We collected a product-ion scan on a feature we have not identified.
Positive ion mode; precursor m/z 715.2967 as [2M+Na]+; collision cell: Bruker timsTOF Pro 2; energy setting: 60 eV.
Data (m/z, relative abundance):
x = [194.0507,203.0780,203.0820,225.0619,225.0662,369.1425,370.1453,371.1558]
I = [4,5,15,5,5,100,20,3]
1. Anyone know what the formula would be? C18H22N2O5
2. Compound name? 3-(2,4-dioxo-1,2,3,4-tetrahydroquinazolin-3-yl)propyl 4-methyloxane-4-carboxylate
3. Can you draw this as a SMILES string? CC1(C(=O)OCCCn2c(=O)[nH]c3ccccc3c2=O)CCOCC1
